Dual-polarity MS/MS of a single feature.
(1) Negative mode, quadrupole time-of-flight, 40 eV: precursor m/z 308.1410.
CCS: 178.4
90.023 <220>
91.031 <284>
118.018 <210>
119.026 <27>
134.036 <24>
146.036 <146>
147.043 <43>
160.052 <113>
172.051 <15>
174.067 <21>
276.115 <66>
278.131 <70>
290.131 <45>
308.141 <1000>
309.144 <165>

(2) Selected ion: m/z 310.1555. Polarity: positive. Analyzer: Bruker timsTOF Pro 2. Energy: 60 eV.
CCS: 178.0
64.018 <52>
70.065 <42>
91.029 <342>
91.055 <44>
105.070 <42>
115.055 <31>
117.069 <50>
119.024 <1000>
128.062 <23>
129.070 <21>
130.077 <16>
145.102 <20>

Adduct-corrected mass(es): 309.1483 from 308.1410 as [M-H]-, 309.1482 from 310.1555 as [M+H]+.
Formula	C18H19N3O2
Fragments	from the [M+H]+ precursor, 119.024 C6H3N2O+, 117.069 C9H9+, 91.055 C7H7+, 91.029 C5H3N2+, 64.018 C4H2N+
Smiles	c1(C(=O)N2CCC(c3ccccc3)C(CO)C2)c[nH]c(C#N)c1
Name	4-[(3R,4R)-3-(hydroxymethyl)-4-phenylpiperidine-1-carbonyl]-1H-pyrrole-2-carbonitrile
